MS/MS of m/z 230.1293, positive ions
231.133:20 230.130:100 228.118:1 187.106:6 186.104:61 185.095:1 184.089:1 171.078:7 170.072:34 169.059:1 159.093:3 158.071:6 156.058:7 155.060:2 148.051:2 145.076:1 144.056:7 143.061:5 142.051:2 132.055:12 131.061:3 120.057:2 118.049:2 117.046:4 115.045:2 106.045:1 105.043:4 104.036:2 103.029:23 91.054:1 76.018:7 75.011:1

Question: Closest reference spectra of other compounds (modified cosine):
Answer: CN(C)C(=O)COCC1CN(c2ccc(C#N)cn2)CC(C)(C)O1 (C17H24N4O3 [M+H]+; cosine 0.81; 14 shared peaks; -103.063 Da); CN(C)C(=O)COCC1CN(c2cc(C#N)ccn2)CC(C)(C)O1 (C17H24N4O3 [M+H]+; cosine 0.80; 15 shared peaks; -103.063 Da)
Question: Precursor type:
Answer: [M+H-CH3OH]+
Question: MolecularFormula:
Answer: C14H19N3O2
Question: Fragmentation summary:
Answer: 186.104 C11H12N3+; 170.072 C10H8N3+; 144.056 C8H6N3+; 132.055 C7H6N3+; 103.029 C6H3N2+
Question: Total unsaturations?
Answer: 7
Question: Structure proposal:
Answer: COCC1CN(c2cccc(C#N)n2)CC(C)(C)O1
Question: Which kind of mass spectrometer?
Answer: Bruker timsTOF Pro 2
Question: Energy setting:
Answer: 20/40/60 eV combined
Question: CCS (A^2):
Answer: 150.8
